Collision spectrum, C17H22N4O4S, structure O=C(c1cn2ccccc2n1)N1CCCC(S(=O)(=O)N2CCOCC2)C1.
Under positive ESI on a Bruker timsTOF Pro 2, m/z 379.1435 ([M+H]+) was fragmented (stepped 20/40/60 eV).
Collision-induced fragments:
(90.0342 | 5)[C6H4N+]  (117.0451 | 17)[C7H5N2+]  (145.0403 | 100)[C8H5N2O+]  (163.0504 | 2)  (174.0665 | 2)[C9H8N3O+]  (228.1137 | 26)[C13H14N3O+]  (292.0750 | 3)[C13H14N3O3S+]  (379.1438 | 86)[C17H23N4O4S+]
Ion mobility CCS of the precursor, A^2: 184.3
